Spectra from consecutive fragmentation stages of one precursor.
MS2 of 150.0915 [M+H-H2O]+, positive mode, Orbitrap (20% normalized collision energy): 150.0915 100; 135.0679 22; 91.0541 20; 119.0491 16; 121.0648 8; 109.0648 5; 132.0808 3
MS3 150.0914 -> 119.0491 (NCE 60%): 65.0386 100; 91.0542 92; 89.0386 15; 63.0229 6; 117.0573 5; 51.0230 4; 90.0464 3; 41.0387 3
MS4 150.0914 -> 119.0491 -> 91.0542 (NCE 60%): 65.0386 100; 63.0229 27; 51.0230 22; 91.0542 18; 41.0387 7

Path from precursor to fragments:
C9H12NO+ -(CH5N)-> C8H7O+ -(CO)-> C7H7+
- Formula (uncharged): C9H13NO2
- Identify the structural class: Benzenoids > Phenols > 1-hydroxy-2-unsubstituted benzenoids
- Biosynthetic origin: Alkaloids > Tyrosine alkaloids > Phenylethylamines
- In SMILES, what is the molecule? C(NC)C(O)c1ccc(O)cc1
- Known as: (-)-Synephrine
